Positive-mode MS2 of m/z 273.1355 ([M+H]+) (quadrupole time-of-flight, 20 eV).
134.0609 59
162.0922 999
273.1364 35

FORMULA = C14H16N4O2
FRAGMENTS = 162.0922 C10H12NO+; 134.0609 C8H8NO+
SMILES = c1cc(C(=O)NC2CCCOC2c2ccncc2)n[nH]1
